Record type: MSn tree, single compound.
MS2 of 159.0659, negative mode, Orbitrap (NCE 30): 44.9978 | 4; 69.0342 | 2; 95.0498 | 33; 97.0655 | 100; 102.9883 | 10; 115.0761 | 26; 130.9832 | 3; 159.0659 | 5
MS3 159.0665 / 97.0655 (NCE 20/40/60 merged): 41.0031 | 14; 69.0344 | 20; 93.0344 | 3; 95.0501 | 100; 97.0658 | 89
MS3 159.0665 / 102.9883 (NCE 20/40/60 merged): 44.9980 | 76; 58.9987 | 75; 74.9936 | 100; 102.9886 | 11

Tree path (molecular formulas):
C7H11O4-, minus CH2O3 gives C6H9O-
Question: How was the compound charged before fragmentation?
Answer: [M-H]-
Question: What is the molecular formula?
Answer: C7H12O4
Question: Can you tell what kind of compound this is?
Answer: Fatty acids and conjugates
Question: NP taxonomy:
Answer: Fatty acids / Fatty Acids and Conjugates / Dicarboxylic acids
Question: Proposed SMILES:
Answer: O=C(O)CCCCCC(=O)O
Question: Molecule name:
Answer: pimelic acid
